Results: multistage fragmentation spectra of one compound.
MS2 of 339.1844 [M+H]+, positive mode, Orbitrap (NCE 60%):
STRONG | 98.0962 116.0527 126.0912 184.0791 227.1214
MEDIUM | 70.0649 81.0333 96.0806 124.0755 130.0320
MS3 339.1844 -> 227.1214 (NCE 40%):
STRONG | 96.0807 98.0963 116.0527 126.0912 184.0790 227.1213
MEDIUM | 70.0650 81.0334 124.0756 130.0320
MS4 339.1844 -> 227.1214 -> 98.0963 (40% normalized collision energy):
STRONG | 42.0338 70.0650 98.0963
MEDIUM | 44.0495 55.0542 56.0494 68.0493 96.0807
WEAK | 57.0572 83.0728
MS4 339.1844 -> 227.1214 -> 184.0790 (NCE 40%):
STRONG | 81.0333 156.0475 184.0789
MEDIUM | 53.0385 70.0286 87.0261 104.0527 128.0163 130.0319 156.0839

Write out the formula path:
C16H27N4O2S+ -(C5H8N2O)-> C11H19N2OS+ -(C5H7NOS)-> C6H12N+
C16H27N4O2S+ -(C5H8N2O)-> C11H19N2OS+ -(C2H5N)-> C9H14NOS+
Composition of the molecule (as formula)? C16H26N4O2S
Which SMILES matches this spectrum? c1(C(C)C)noc(CN2CCCC(C(=O)N3CCSCC3)C2)n1
